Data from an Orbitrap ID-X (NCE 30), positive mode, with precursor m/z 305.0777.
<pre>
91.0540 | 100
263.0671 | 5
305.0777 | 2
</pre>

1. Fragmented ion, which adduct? [M+H]+
2. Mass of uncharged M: 304.0704
3. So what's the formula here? C15H16N2OS2
4. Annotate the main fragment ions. 263.0671 C13H15N2S2+, 91.0540 C7H7+
5. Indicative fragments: 91.0540 = benzyl/tropylium
6. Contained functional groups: ketone, thioether, benzene ring, pyrimidine
7. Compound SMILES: CSc1nc(=S)n(Cc2ccccc2)c(C)c1C(C)=O
8. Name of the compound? 1-[1-benzyl-6-methyl-4-(methylsulfanyl)-2-thioxo-1,2-dihydro-5-pyrimidinyl]ethanone
